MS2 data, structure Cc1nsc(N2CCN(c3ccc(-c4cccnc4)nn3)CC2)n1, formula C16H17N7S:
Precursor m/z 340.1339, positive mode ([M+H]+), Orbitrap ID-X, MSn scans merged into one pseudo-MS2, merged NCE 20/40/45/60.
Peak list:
dominant (over 30%):
340.134,225.114,199.098
intermediate (5 to 30%):
267.135,173.082,172.087,142.043,101.017,78.034,66.034
minor (up to 5%):
197.082,156.055,145.076,104.049,79.042,74.006,68.049,51.023,43.042,42.034
